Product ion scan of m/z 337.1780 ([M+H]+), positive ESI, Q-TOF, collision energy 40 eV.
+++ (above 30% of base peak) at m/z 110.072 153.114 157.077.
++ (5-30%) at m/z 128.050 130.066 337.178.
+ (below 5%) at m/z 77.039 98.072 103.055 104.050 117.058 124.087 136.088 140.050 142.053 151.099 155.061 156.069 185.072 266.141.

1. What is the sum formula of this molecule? C18H20N6O
2. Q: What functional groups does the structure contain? amide, benzene ring, pyrazole
3. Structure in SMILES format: CCc1nnc2n1CCN(C(=O)Cc1cnn(-c3ccccc3)c1)C2
